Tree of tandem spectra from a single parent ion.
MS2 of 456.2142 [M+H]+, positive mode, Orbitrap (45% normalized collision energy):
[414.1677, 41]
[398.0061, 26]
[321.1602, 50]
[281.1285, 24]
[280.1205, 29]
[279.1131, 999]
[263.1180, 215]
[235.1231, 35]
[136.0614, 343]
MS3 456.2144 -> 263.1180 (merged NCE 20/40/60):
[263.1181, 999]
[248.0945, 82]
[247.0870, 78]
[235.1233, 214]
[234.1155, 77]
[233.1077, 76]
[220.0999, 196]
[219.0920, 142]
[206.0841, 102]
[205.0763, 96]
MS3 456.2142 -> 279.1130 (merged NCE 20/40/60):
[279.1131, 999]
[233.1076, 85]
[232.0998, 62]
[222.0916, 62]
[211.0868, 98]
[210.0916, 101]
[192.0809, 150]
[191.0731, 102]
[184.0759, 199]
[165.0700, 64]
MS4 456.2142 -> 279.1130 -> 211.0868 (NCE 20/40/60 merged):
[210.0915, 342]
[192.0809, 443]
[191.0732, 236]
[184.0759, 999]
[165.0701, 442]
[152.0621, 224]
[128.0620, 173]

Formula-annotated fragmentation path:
C25H26N7O2+ -(C8H11N5O)-> C17H15N2O+
C25H26N7O2+ -(C8H11N5)-> C17H15N2O2+
{"formula": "C25H25N7O2", "smiles": "CC(Nc1ncnc(N)c1C#N)c1cc2cccc(-c3ccc(=O)n(C)c3)c2c(=O)n1C(C)C"}
